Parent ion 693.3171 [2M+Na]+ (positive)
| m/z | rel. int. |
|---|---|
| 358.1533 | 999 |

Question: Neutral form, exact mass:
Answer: 335.1634
Question: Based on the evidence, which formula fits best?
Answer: C20H21N3O2
Question: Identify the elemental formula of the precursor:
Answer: C40H42N6NaO4+
Question: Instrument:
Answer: Bruker timsTOF Pro 2
Question: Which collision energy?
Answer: 20 eV
Question: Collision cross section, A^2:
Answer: 250.9
